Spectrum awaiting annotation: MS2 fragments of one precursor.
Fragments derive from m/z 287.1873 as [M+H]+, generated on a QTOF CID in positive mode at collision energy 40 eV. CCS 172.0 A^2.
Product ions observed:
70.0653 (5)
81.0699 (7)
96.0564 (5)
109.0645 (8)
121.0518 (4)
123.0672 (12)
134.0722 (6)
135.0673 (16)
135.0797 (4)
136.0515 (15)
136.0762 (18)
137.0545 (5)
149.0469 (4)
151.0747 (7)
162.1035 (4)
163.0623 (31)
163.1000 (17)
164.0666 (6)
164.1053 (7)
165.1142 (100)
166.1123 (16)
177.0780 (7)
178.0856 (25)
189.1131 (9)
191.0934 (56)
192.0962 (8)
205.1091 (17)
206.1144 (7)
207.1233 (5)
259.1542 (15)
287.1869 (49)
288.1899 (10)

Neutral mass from [M+H]+: 287.1873 - 1.0073 = 286.1800 Da.
10 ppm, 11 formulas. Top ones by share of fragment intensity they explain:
C16H22N4O +2.3 ppm, 92%
C14H27N2O2P -3.5 ppm, 79%
C15H27ClN2O -4.1 ppm, 76%
C15H26O5 +7.0 ppm, 69%
C9H19FN10 +7.7 ppm, 80%
The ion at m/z 136.0515 discriminates the candidates: C16H22N4O gives C6H6N3O+, while C9H19FN10 offers no subformula.
The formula C16H22N4O best accounts for the observed fragments, at +2.3 ppm and RDBE 8.
Consistent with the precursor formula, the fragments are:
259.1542 C14H19N4O+, loss of ethylene (C2H4)
205.1091 C10H13N4O+, loss of C6H10
191.0934 C9H11N4O+, loss of C7H12
178.0856 C8H10N4O+, loss of C8H13
165.1142 C8H13N4+, loss of C8H10O
163.1000 C8H11N4+, loss of C8H12O
163.0623 C7H7N4O+, loss of C9H16
136.0762 C8H10NO+, loss of C8H13N3
135.0673 C6H7N4+, loss of C10H16O
Fragment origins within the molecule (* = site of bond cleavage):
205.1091 *CC(=O)Nc1cncnc1N1CCCC1
191.0934 *C(=O)Nc1cncnc1N1CCCC1
165.1142 *Nc1cncnc1N1CCCC1
163.1000 *Nc1cncnc1N1CCCC1
We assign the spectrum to 2-(cyclohex-2-en-1-yl)-N-[4-(pyrrolidin-1-yl)pyrimidin-5-yl]acetamide, formula C16H22N4O, SMILES O=C(CC1C=CCCC1)Nc1cncnc1N1CCCC1.
